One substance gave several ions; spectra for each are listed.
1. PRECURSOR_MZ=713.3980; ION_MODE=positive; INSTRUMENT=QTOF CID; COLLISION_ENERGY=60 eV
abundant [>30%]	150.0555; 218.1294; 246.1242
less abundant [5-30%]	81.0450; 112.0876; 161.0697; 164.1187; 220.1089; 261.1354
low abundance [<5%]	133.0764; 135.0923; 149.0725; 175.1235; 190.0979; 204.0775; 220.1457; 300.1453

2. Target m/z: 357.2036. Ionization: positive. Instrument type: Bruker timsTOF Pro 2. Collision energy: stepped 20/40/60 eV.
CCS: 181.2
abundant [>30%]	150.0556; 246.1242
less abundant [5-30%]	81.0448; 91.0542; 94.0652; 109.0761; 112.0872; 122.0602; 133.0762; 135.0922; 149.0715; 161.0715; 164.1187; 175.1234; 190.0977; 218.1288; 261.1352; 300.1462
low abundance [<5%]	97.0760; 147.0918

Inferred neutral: 356.1954 from 713.3980 as [2M+H]+, 356.1963 from 357.2036 as [M+H]+
formula: C18H24N6O2
fragments: from the [2M+H]+ precursor, 246.1242 C13H16N3O2+; 218.1294 C12H16N3O+; 164.1187 C9H14N3+; 150.0555 C8H8NO2+; 112.0876 C5H10N3+
smiles: Cc1c(C2C(C(=O)N(C)Cc3cc[nH]n3)CC(=O)N2C2CC2)cnn1C
